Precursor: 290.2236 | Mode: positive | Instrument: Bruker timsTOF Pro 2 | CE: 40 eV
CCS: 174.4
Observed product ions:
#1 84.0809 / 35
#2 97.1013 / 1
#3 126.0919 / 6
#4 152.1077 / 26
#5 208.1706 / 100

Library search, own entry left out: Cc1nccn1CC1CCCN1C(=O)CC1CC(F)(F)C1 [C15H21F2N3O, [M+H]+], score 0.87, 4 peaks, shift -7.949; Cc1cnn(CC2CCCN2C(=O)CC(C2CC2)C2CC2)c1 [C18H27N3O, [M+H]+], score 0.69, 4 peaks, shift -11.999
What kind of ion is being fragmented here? [M+H]+
Elemental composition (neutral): C17H27N3O
Major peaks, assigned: 208.1706 C13H22NO+; 152.1077 C9H14NO+; 84.0809 C5H10N+
Calculate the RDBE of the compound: 6
Structure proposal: C1CC(Cn2ccnc2C)N(C(=O)CC2CC(C)(C)C2)C1
